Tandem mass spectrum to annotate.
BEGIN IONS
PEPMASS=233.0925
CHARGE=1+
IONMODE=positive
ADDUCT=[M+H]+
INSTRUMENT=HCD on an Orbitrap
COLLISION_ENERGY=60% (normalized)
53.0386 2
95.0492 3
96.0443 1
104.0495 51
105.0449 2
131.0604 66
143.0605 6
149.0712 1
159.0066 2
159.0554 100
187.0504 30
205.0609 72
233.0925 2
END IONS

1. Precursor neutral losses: C2H4 (ethylene) to 205.0609, C3H6O2 (C3H6O2 (methyl acetate or propionic acid)) to 159.0554
2. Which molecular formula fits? C12H12N2O3
3. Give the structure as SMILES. CCn1cc(C(=O)O)c(=O)c2ccc(C)nc21
4. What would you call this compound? nalidixic acid
5. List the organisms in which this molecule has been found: Phaseolus vulgaris
